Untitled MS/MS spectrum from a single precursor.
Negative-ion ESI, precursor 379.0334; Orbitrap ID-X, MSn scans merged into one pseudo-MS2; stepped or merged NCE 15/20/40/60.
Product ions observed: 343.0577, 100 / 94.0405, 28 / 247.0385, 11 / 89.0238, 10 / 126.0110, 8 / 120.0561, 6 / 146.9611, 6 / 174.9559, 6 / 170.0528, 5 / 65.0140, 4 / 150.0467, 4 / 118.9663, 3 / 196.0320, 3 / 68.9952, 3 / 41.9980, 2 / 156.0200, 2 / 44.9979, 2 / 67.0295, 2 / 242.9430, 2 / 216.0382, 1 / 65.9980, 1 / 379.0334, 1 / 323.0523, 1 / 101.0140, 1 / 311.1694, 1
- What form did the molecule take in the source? [M+Cl]-
- From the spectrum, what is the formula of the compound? C14H12ClF3N4O
- Substructures: amide, benzene ring, pyrazole, trifluoromethyl, aryl chloride
- Structure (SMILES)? O=C(Nc1ccc(Cl)cc1)c1cnn2c1NCCC2C(F)(F)F
- Any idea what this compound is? N-(4-chlorophenyl)-7-(trifluoromethyl)-4H,5H,6H,7H-pyrazolo[1,5-a]pyrimidine-3-carboxamide
